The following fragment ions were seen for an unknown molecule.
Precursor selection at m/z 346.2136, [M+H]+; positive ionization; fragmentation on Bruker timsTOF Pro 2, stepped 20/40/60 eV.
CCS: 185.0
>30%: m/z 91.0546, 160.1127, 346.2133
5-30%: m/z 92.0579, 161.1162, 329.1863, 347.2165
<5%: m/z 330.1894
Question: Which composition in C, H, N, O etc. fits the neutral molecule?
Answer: C19H27N3O3
Question: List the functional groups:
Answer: amide, tertiary amine, benzene ring, pyrrolidine
Question: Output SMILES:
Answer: NC(=O)C1(CNC(=O)C2CCCN2Cc2ccccc2)CCOCC1
Question: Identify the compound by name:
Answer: 1-benzyl-N-[(4-carbamoyloxan-4-yl)methyl]pyrrolidine-2-carboxamide
